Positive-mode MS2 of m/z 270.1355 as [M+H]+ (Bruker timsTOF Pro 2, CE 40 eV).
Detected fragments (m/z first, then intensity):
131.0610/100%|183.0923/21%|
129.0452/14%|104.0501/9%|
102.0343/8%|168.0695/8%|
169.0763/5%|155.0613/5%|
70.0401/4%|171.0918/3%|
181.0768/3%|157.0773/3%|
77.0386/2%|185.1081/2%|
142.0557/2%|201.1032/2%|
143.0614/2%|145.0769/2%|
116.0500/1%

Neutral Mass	269.1277
Precursor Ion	C14H16N5O+
Fragments	183.0923 C12H11N2+; 131.0610 C8H7N2+; 129.0452 C8H5N2+; 104.0501 C7H6N+; 102.0343 C7H4N+
Formula	C14H15N5O
Rdbe	10
Groups	alcohol; aniline nitrogen; nitrile; benzene ring; pyrrolidine
Smiles	N#Cc1ccc(N2CCC(O)(Cn3ccnn3)C2)cc1
